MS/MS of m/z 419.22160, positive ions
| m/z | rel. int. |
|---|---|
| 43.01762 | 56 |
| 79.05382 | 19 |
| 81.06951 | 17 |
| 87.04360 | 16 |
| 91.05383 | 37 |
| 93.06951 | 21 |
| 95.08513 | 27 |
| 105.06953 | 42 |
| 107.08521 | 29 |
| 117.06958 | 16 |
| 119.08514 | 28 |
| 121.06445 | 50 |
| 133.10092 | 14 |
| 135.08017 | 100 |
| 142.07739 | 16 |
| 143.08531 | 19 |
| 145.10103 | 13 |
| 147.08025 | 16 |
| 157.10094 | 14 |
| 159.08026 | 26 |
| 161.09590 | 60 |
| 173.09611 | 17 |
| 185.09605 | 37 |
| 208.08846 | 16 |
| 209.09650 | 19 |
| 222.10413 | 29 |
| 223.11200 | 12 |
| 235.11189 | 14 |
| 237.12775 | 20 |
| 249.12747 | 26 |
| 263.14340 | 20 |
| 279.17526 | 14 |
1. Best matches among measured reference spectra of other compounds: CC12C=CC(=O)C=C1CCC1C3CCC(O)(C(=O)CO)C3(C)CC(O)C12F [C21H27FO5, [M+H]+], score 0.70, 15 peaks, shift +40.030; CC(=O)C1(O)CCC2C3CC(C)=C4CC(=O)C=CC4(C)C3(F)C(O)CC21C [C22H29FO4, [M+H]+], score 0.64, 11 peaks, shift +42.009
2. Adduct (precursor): [M+H]+
3. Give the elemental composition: C24H31FO5
4. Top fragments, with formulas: 161.09590 C11H13O+; 135.08017 C9H11O+; 43.01762 C2H3O+
5. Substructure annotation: ester; ketone; alcohol; steroid-type tetracycle
6. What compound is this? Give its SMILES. O(C(C)=O)C1(C(C)=O)CCC2C3CC(C)C4=CC(=O)C=CC4(C)C3(F)C(O)CC21C
7. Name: Fluorometholone acetate
8. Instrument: Orbitrap ID-X
9. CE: 60% (normalized)
